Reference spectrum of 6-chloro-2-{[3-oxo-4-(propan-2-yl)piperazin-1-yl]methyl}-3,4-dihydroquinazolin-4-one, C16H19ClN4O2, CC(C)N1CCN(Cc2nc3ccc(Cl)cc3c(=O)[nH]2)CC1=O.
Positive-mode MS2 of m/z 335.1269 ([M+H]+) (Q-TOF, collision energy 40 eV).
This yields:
# SHORT (<5%)
99.056 [C4H7N2O+], 181.017 [C8H6ClN2O+], 207.033 [C10H8ClN2O+]
# MEDIUM (5-30%)
84.081 [C5H10N+], 85.077 [C4H9N2+], 86.097 [C5H12N+], 112.100 [C6H12N2+], 155.119 [C8H15N2O+], 193.017 [C9H6ClN2O+], 236.060 [C11H11ClN3O+], 250.075 [C12H13ClN3O+]
# TALL (>30%)
127.124 [C7H15N2+]
Ion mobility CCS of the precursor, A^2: 180.8
